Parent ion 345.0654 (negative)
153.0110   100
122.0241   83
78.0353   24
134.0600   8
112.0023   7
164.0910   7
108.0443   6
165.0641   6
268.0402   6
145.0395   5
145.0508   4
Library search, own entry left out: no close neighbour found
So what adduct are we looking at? [M-H]-
Candidate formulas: C17H15ClN2O4 (+1.9 ppm), C14H19Cl2F3O2 (+3.6 ppm), C11H21F2N2O2PS2 (-6.8 ppm), C16H18ClF2O2P (+7.4 ppm), C9H20FN4O3PS2 (+8.2 ppm); 112 CHNOPSFCl formulas within 10 ppm
What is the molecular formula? C17H15ClN2O4
Major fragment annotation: 153.0110 C8H6ClO-, 134.0600 C8H8NO-, 122.0241 C6H4NO2-, 108.0443 C6H6NO-, 78.0353 C5H4N-
What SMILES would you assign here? O=C(O)c1ccc(C(=O)N2CCOC(c3ccc(Cl)cc3)C2)cn1
Instrument: Bruker timsTOF Pro 2
CE: 40 eV
Collision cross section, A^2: 191.7
